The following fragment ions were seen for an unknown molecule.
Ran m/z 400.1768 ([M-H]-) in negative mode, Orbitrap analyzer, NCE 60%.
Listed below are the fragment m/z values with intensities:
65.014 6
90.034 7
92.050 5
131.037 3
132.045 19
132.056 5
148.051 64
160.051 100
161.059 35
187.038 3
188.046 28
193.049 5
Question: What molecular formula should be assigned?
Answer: C23H23N5O2
Question: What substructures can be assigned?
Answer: amide; benzene ring; pyridine; pyrazole; pyrimidine
Question: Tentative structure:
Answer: C(c1ccccc1)N(C(=O)Cc1c(C)nc2cc[nH]n2c1=O)C(C)c1ccccn1
